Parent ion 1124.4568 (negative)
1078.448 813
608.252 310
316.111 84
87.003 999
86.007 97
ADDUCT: [M+HCOO]-
FORMULA: C57H70ClN7O10S
FRAGMENTS: 1078.448 C57H69ClN7O10S-
NEUTRAL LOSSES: CH2O2 (formic acid from the adduct) to 1078.448
SMILES: CC(=O)N1c2ccc(-c3ccc(C(=O)NCCOCCOCCOCCOCC(=O)NC(C(=O)N4CC(O)CC4C(=O)NCc4ccc(-c5scnc5C)cc4)C(C)(C)C)cc3)cc2C(Nc2ccc(Cl)cc2)CC1C
NAME: MZP-55
INSTRUMENT: Orbitrap ID-X
COLLISION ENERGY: 15% (normalized)
